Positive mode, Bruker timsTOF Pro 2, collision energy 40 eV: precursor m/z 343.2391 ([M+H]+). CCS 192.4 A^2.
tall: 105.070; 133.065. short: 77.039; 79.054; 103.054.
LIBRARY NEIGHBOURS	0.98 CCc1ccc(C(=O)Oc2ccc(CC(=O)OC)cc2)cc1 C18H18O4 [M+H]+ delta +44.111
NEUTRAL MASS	342.2307
CANDIDATE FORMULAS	C21H30N2O2 (+3.2 ppm), C15H32F2N2O4 (-3.5 ppm), C11H28F2N8O2 (+4.4 ppm), C18H34N2O2S (-6.6 ppm); 20 CHNOPSFCl formulas within 10 ppm
FORMULA	C21H30N2O2
SMILES	Cc1ccc(C(=O)N2CCC(NC(=O)C3CCCCC3)CC2)c(C)c1
